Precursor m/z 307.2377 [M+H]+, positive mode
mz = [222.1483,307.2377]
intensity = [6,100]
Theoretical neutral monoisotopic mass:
306.2307
What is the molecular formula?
C18H30N2O2
Which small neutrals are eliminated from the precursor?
C5H11N (piperidine) to 222.1483
Please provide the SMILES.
CC12CCC(C(=O)NCCN3CCCCC3)(CC1=O)C2(C)C
Instrument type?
Orbitrap ID-X
Energy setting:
NCE 20%
